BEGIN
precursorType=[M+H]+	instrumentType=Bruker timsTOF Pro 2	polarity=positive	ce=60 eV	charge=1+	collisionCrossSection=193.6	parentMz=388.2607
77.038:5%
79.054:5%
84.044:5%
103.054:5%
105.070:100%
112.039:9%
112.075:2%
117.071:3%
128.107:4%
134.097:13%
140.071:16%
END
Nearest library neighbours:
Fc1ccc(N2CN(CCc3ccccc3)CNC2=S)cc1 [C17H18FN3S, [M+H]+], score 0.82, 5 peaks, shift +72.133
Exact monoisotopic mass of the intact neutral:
387.2522
Predicted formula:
C22H33N3O3
Output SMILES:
CC1CN(CCCNC(=O)C2CC(=O)N(CCc3ccccc3)C2)CC(C)O1
